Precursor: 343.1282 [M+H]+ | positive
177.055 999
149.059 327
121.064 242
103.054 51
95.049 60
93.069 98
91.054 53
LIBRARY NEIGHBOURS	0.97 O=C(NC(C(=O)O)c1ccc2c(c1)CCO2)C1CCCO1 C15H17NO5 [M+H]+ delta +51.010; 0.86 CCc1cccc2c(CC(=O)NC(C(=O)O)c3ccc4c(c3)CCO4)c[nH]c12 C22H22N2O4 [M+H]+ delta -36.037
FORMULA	C18H18N2O5
FRAGMENTS	177.055 C10H9O3+, 149.059 C9H9O2+, 121.064 C8H9O+, 93.069 C7H9+, 91.054 C7H7+
DIAGNOSTIC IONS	91.054 = benzyl/tropylium
SMILES	O=C(NC(C(=O)O)c1ccc2c(c1)CCO2)c1noc2c1CCCC2
INSTRUMENT	Orbitrap ID-X
COLLISION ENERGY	stepped or merged NCE 20/30/60
